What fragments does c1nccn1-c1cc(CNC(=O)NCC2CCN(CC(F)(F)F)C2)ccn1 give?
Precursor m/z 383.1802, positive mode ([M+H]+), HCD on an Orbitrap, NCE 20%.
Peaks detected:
strong (>30%): 201.0771 [C10H9N4O+] 383.1798 [C17H22F3N6O+]
medium (5-30%): 175.0979 [C9H11N4+] 209.0896 [C8H12F3N2O+]
weak (<5%): 183.1105 [C7H14F3N2+]
